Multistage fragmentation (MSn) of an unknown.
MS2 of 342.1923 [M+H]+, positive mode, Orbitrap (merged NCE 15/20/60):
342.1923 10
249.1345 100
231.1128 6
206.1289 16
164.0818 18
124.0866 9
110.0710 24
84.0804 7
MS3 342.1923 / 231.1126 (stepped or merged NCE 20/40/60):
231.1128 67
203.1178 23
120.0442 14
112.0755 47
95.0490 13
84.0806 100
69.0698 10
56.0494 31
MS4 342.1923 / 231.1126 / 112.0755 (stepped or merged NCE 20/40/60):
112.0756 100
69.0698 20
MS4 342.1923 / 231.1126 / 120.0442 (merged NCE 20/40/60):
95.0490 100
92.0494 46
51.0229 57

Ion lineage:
C18H24N5O2+, minus C5H9N3 gives C13H15N2O2+, minus C7H5NO gives C6H10NO+
C18H24N5O2+, minus C5H9N3 gives C13H15N2O2+, minus C6H9NO gives C7H6NO+
- What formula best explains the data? C18H23N5O2
- Structure, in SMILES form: CN(C(=O)C1CCCN(C(=O)Nc2ccccc2)C1)c1cnn(C)c1
- What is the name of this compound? N3-methyl-N3-(1-methyl-1H-pyrazol-4-yl)-N1-phenylpiperidine-1,3-dicarboxamide
